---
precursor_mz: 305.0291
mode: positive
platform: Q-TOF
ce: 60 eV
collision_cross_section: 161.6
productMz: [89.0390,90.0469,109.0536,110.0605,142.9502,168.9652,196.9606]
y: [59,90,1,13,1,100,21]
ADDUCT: [M+H]+
NEUTRAL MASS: 304.0211
PRECURSOR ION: C14H14BrN2O+
FRAGMENTS: 168.9652 C7H6Br+; 90.0469 C7H6+; 89.0390 C7H5+
FORMULA: C14H13BrN2O
RDBE: 9
GROUPS: amide, benzene ring, pyridine, aryl bromide
SMILES: Cc1cc(NC(=O)c2cccc(C)c2Br)ccn1
NAME: 2-bromo-3-methyl-N-(2-methylpyridin-4-yl)benzamide
